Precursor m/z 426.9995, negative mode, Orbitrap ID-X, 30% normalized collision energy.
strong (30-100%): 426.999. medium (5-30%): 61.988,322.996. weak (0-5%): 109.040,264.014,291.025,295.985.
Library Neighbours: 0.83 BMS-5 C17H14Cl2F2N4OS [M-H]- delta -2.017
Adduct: [M-H]-
Candidate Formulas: C19H9ClF4O5 (-1.6 ppm), C17H12Cl2F2N4OS (-2.1 ppm), C11H15ClFN6O3PS2 (+2.5 ppm), C14H15ClF2N2O5S2 (-2.6 ppm), C14H7ClF2N6O6 (-3.7 ppm); 170 CHNOPSFCl formulas within 5 ppm
Formula: C17H12Cl2F2N4OS
Smiles: O=C(Nc1ncc(-c2cc(C(F)F)nn2-c2c(Cl)cccc2Cl)s1)C1CC1
Name: BMS-3
